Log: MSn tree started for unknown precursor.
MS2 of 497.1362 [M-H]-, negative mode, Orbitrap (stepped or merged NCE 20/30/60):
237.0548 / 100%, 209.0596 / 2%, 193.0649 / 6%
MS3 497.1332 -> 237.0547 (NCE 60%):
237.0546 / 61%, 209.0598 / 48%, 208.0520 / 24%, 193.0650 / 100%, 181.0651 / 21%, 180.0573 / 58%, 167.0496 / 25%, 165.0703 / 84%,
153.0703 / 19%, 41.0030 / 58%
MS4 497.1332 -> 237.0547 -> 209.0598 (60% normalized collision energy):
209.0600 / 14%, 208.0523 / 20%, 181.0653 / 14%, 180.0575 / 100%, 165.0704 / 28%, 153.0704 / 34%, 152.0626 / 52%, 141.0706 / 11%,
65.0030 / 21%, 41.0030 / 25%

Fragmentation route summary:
C28H21N2O7- -(C13H12N2O4)-> C15H9O3- -(CO)-> C14H9O2-
Q: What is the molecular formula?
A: C28H22N2O7
Q: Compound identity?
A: EiM07-29406
Q: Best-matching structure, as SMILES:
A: c1ccccc1-c1cc(=O)oc2cc(OCC(=O)NC(Cc3c[nH]c4ccc(O)cc34)C(=O)O)ccc12
